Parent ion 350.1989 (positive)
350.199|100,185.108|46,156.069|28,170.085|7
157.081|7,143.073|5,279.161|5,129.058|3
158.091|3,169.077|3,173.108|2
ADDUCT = [M+H]+
FORMULA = C20H23N5O
FRAGMENTS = 279.161 C17H19N4+; 185.108 C12H13N2+; 170.085 C11H10N2+; 156.069 C10H8N2+; 143.073 C10H9N+
GROUPS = amide; benzene ring; pyridine; pyrrolidine; pyrazole
SMILES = CCc1ccc2nccc(N3CC(C(N)=O)C(c4cnn(C)c4)C3)c2c1
INSTRUMENT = Bruker timsTOF Pro 2
COLLISION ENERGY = 20/40/60 eV combined
